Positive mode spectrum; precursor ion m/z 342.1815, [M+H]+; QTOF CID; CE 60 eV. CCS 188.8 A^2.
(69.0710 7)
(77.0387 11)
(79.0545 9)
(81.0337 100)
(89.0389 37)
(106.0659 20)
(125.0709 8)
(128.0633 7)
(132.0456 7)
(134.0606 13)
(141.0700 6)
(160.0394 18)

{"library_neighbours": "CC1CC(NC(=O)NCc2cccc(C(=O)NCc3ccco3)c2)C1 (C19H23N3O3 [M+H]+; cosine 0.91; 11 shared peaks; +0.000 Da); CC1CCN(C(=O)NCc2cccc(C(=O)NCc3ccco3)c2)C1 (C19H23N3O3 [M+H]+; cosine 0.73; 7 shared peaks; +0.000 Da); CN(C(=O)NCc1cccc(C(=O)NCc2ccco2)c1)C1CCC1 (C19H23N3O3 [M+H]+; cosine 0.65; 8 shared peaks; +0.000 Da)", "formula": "C19H23N3O3", "diagnostic_ions": "77.0387 = phenyl", "name": "3-({[(cyclobutylmethyl)carbamoyl]amino}methyl)-N-[(furan-2-yl)methyl]benzamide", "smiles": "O=C(NCc1cccc(C(=O)NCc2ccco2)c1)NCC1CCC1"}
